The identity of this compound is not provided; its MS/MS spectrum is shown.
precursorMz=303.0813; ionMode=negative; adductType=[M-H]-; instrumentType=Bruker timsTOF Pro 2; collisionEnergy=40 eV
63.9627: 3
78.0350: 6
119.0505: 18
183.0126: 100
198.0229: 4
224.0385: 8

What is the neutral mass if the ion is [M-H]-? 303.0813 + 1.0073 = 304.0886 Da.
60 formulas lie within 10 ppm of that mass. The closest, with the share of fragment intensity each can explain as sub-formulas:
C15H16N2O3S +1.4 ppm, 100%
C12H17FN2O4S -2.4 ppm, 100%
C9H17N6O2PS +4.8 ppm, 100%
Fragments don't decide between C15H16N2O3S and C12H17FN2O4S here. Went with C15H16N2O3S (+1.4 ppm, RDBE 9).
Annotated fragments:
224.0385 C10H10NO3S-, loss of C5H5N
198.0229 C8H8NO3S-, loss of C7H7N
183.0126 C8H7O3S-, loss of C7H8N2
119.0505 C8H7O-, loss of C7H8N2O2S
78.0350 C5H4N-, loss of C10H11NO3S
Bond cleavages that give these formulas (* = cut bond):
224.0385 *C(C)NS(=O)(=O)c1ccc2c(c1)CCO2
198.0229 *NS(=O)(=O)c1ccc2c(c1)CCO2
183.0126 *S(=O)(=O)c1ccc2c(c1)CCO2
119.0505 *c1ccc2c(c1)CCO2
Identity: N-[1-(pyridin-3-yl)ethyl]-2,3-dihydro-1-benzofuran-5-sulfonamide, C15H16N2O3S, structure CC(NS(=O)(=O)c1ccc2c(c1)CCO2)c1cccnc1.
